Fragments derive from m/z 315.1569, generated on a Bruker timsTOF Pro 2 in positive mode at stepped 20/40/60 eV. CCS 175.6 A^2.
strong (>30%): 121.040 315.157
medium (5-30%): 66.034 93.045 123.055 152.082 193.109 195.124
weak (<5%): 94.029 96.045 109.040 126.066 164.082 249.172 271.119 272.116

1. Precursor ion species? [M+H]+
2. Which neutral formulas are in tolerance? C15H18N6O2 (+1.6 ppm), C16H27O2PS (+8.5 ppm), C9H23ClN6O4 (+8.6 ppm); 39 CHNOPSFCl formulas within 10 ppm
3. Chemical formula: C15H18N6O2
4. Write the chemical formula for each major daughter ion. 121.040 C6H5N2O+, 93.045 C5H5N2+, 66.034 C4H4N+
5. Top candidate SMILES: COc1ccnc(N2CCN(C(=O)c3cncnc3C)CC2)n1
